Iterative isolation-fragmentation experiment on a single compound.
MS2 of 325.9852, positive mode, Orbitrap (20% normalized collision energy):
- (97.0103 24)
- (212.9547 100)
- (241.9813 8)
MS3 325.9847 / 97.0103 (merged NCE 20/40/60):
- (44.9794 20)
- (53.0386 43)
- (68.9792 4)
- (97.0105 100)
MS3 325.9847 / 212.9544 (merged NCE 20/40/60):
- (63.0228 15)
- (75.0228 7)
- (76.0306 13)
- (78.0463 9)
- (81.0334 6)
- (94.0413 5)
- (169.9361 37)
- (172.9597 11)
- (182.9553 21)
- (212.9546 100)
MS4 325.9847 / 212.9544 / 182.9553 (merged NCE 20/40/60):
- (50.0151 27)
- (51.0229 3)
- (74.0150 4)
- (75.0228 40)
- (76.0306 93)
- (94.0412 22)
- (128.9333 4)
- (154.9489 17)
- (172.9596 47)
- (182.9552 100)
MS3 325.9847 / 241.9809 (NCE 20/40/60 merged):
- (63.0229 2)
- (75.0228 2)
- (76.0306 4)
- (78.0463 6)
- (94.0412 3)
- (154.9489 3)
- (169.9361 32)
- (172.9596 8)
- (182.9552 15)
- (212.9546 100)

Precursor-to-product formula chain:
C13H13BrNO2S+, minus C8H8BrNO2 gives C5H5S+
C13H13BrNO2S+, minus C5H7NS gives C8H6BrO2+
C13H13BrNO2S+, minus C4H4S gives C9H9BrNO2+
Ion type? [M+H]+
Proposed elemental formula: C13H12BrNO2S
Give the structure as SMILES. COc1ccc(Br)cc1C(=O)NCc1cccs1
Name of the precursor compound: 5-bromo-2-methoxy-N-(2-thienylmethyl)benzamide
